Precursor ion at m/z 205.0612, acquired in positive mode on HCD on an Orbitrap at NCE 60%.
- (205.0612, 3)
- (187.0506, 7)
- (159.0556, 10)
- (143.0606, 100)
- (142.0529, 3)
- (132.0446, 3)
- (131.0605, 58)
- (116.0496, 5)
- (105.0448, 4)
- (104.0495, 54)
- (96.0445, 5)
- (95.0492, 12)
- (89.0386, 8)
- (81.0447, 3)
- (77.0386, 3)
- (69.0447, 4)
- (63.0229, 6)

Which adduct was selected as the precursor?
[M+H]+
What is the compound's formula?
C10H8N2O3
Name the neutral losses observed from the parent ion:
H2O (water) to 187.0506, CH2O2 (formic acid (or H2O + CO)) to 159.0556
DBE:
8
Moieties:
carboxylic acid, phenol, benzene ring, imidazole
Can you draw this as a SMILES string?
O=C(O)c1cc(-n2ccnc2)ccc1O
